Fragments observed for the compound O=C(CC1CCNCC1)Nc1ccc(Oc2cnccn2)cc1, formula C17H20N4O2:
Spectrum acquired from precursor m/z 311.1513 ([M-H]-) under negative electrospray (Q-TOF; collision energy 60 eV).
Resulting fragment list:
major: 134.025
moderate: 78.035 / 95.025 / 106.030 / 107.037
Ion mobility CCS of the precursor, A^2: 185.6
